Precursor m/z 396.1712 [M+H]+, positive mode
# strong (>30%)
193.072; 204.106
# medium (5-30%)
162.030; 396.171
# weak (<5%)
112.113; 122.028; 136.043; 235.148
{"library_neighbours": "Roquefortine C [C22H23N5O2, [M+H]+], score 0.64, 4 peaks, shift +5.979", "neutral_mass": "395.1627", "candidate_formulas": "C16H23FN7O2P (+1.1 ppm), C17H25N5O4S (+3.0 ppm), C20H21F4N3O (+4.7 ppm), C13H18F5N9 (+8.6 ppm), C11H22FN9O6 (-9.6 ppm); 100 CHNOPSFCl formulas within 10 ppm", "formula": "C17H25N5O4S", "precursor_ion": "C17H26N5O4S+", "fragments": "204.106 C9H18NO2S+, 193.072 C8H9N4O2+, 162.030 C7H4N3O2+, 122.028 C3H8NO2S+", "groups": "amide, sulfonamide, pyridine, piperidine, imidazole", "smiles": "CCS(=O)(=O)N1CCC(C(C)N(C)C(=O)c2ccc3[nH]c(=O)[nH]c3n2)CC1", "instrument": "Bruker timsTOF Pro 2", "collision_energy": "20 eV", "ccs": "187.2"}
